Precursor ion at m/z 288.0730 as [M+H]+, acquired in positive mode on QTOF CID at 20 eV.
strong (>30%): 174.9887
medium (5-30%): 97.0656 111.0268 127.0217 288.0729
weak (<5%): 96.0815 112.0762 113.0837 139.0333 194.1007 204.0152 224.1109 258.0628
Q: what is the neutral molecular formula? C12H17NO3S2. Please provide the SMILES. Cc1cc(S(=O)(=O)N2CC3(CCOC3)C2)c(C)s1.
